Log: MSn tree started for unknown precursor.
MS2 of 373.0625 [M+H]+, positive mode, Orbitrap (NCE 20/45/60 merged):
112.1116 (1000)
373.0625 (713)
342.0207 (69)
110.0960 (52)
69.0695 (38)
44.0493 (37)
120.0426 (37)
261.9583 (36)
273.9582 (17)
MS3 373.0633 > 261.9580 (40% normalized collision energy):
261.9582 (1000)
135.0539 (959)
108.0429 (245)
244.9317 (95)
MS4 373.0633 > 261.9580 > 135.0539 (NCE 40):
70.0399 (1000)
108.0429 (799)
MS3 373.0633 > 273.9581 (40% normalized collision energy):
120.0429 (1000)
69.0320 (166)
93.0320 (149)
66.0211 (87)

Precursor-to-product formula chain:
C12H18IN6+ -(C7H13N)-> C5H5IN5+ -(I)-> C5H5N5+
C12H18IN6+ -(C6H13N)-> C6H5IN5+
What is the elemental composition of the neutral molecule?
C12H17IN6
Propose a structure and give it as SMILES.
CN1CCC(Cn2nc(I)c3c(N)ncnc32)CC1
